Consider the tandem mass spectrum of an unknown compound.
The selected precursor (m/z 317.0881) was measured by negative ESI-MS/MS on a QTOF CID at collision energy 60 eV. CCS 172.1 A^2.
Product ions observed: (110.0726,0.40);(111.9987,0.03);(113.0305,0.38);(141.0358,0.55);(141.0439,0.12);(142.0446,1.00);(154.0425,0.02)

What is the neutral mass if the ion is [M-H]-? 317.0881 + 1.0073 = 318.0954 Da.
Searched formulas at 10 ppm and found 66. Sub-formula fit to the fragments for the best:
C15H15FN4OS +1.0 ppm, 100%
C18H14N4S +4.6 ppm, 100%
C15H18N4S2 -6.0 ppm, 100%
Fragment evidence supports C15H15FN4OS and C18H14N4S equally; accepted formula C15H15FN4OS at +1.0 ppm with RDBE 10.
Fragment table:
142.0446 C5H8N3S-, loss of C10H6FNO
141.0358 C10H5O-, loss of C5H9FN4S
110.0726 C5H8N3-, loss of C10H6FNOS
Fragment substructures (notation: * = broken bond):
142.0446 *Sc1nnc(CCC)[nH]1
110.0726 *c1nnc(CCC)[nH]1
Structure: CCCc1nnc(SCc2ncc(-c3ccc(F)cc3)o2)[nH]1 (C15H15FN4OS).
